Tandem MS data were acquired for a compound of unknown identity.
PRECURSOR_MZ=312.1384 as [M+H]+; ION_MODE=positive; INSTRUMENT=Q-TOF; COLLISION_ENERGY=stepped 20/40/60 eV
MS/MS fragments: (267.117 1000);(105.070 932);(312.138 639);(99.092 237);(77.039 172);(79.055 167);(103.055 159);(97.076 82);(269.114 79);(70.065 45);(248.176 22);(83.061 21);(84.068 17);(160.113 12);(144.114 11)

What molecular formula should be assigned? C14H21N3O3S. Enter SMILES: NC(=O)CN1CCN(S(=O)(=O)CCc2ccccc2)CC1.
